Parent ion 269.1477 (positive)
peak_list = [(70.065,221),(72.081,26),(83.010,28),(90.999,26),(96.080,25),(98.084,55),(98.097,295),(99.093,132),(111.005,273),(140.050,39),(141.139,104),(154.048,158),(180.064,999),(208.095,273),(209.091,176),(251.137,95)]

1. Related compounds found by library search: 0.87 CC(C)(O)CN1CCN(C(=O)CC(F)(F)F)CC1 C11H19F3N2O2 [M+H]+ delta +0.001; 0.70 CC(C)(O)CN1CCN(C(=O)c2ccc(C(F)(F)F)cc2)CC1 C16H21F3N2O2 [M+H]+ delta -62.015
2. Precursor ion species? [M+H]+
3. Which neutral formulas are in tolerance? C11H19F3N2O2 (+2.1 ppm), C16H22ClF (+3.8 ppm), C8H21ClN6O2 (-3.8 ppm); 14 CHNOPSFCl formulas within 10 ppm
4. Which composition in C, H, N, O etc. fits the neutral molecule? C11H19F3N2O2
5. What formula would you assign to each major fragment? 208.095 C9H13F3NO+; 180.064 C7H9F3NO+; 111.005 C3H2F3O+; 98.097 C6H12N+; 70.065 C4H8N+
6. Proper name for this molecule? 3,3,3-trifluoro-1-[4-(2-hydroxybutyl)piperazin-1-yl]propan-1-one
7. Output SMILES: CCC(O)CN1CCN(C(=O)CC(F)(F)F)CC1
8. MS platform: Bruker timsTOF Pro 2
9. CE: 40 eV
10. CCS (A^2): 157.3
